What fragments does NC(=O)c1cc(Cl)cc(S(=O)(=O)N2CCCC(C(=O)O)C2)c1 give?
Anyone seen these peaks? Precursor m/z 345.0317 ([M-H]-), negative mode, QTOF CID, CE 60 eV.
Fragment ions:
Abundant [> 30 %]:
174.963 [C6H4ClO2S-]
Less abundant [5–30 %]:
63.963 [O2S-], 64.972 [HO2S-], 111.001 [C6H4Cl-], 126.011 [C6H5ClN-], 148.043 [C5H10NO2S-], 189.974 [C6H5ClNO2S-]
Low abundance [≤ 5 %]:
126.996, 258.037 [C11H13ClNO2S-]
CCS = 168.6
